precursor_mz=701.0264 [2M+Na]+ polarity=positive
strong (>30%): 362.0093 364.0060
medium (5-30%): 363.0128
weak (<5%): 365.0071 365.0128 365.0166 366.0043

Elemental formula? C12H10ClN5O3S. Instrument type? Bruker timsTOF Pro 2. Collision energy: 20 eV. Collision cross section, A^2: 245.2.
